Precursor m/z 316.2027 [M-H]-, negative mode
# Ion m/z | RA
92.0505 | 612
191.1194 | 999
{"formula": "C18H27N3O2", "fragments": "191.1194 C11H15N2O-; 92.0505 C6H6N-", "groups": "amide; urea; benzene ring", "smiles": "c1c(NC(=O)NC2CCCCC2)cccc1C(=O)NCCCC", "name": "N-butyl-3-{[(cyclohexylamino)carbonyl]amino}benzamide", "instrument": "Orbitrap ID-X", "collision_energy": "NCE 60"}
